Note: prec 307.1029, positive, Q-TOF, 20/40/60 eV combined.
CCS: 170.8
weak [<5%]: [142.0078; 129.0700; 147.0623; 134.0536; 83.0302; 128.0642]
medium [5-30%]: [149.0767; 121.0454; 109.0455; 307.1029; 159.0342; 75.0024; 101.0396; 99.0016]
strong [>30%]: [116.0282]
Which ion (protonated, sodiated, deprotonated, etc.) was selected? [M+H]+. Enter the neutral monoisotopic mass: 306.0951. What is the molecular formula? C14H15FN4OS. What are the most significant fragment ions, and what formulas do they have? 149.0767 C10H10F+; 121.0454 C8H6F+; 116.0282 C3H6N3S+. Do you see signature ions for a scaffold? 109.0455 = fluorobenzyl. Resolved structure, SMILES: c1cc(F)ccc1C1(NC(=O)Nc2nnc(C)s2)CCC1. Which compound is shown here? 3-[1-(4-fluorophenyl)cyclobutyl]-1-(5-methyl-1,3,4-thiadiazol-2-yl)urea.
